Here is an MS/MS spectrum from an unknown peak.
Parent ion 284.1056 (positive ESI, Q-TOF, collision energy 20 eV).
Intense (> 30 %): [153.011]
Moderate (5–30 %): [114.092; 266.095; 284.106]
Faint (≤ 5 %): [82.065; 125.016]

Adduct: [M+H]+. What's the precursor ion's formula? C14H19ClNO3+. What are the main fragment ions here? 266.095 C14H17ClNO2+, 153.011 C8H6ClO+, 114.092 C6H12NO+. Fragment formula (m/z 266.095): C14H17ClNO2+. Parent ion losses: H2O (water) to 266.095. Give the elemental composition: C14H18ClNO3. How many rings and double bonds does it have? 6. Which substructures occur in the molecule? amide, alcohol, methoxy, benzene ring, pyrrolidine, aryl chloride. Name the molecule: [(2S,4S)-1-(4-chloro-2-methylbenzoyl)-4-methoxypyrrolidin-2-yl]methanol. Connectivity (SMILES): COC1CC(CO)N(C(=O)c2ccc(Cl)cc2C)C1.
